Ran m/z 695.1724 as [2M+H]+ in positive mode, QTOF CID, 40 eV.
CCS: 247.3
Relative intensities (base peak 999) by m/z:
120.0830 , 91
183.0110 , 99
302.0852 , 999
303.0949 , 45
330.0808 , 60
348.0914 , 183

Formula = C17H17NO5S
Fragments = 302.0852 C16H16NO3S+, 183.0110 C8H7O3S+
Name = (2S)-2-[(3-methanesulfonylphenyl)formamido]-3-phenylpropanoic acid
Smiles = CS(=O)(=O)c1cccc(C(=O)NC(Cc2ccccc2)C(=O)O)c1
